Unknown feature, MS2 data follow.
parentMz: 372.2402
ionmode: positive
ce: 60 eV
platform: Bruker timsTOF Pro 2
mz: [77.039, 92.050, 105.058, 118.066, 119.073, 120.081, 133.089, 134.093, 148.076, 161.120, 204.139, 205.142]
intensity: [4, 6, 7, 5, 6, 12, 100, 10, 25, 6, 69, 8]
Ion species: [M+H]+. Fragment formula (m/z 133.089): C9H11N+. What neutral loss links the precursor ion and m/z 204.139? C7H12N4O. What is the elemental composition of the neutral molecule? C20H29N5O2. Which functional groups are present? amide, aniline nitrogen, benzene ring, morpholine. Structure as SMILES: CCCCN(CC)c1ccc(C(=O)N2CCOC(c3nc(C)n[nH]3)C2)cc1.
